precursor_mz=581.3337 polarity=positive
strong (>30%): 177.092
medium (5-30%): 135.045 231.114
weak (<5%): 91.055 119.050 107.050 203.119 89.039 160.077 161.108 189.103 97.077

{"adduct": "[2M+H]+", "formula": "C16H22N2O3", "fragments": "231.114 C13H15N2O2+, 177.092 C11H13O2+, 135.045 C8H7O2+, 119.050 C8H7O+, 91.055 C7H7+", "smiles": "O=C1CCN(C(=O)c2ccc(COC(C)C)cc2)CCN1", "name": "1-{4-[(propan-2-yloxy)methyl]benzoyl}-1,4-diazepan-5-one", "instrument": "Bruker timsTOF Pro 2", "collision_energy": "60 eV", "ccs": "229.7"}
